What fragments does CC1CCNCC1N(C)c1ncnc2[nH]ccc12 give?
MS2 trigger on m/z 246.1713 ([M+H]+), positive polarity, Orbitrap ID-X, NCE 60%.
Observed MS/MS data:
{"ms2": [[41.0384,66],[42.0336,108],[56.0492,379],[69.0695,412],[70.0648,72],[98.0961,435],[149.0820,1000],[173.0823,247]]}
